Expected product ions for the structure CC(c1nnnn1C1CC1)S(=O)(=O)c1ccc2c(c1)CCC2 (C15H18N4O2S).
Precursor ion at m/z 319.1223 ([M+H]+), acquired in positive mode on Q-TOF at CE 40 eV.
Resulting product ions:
Mass int annotation
117.0703 100.0 C9H9+
165.0373 71.1 C9H9OS+
94.0656 54.6
138.0905 40.6
143.0862 40.0
158.1091 35.1
116.0626 32.1 C9H8+
145.1016 30.0
115.0546 28.7 C9H7+
91.0547 24.3 C7H7+
129.0703 23.0
157.1009 17.2
130.0779 16.4
137.0424 11.7 C8H9S+
77.0392 8.6 C6H5+
80.0504 8.2
CCS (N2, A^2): 172.4
